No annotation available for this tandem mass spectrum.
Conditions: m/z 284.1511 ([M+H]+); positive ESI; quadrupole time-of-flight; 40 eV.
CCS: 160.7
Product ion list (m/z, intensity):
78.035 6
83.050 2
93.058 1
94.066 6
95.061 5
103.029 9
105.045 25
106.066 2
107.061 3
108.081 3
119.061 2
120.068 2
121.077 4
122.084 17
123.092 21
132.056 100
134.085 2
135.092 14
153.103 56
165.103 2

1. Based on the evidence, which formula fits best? C15H17N5O
2. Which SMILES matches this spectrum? Cn1nccc1C1OCCC1CNc1ncccc1C#N
